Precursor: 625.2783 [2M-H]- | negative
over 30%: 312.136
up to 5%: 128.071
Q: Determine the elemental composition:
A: C17H19N3O3
Q: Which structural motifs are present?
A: carboxylic acid, amide, benzene ring, pyrrolidine, pyrazole
Q: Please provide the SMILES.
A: CC1(C(=O)O)CCN(C(=O)Cc2ccc(-n3cccn3)cc2)C1
Q: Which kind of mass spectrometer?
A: Bruker timsTOF Pro 2
Q: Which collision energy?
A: 20 eV
Q: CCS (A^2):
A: 237.5
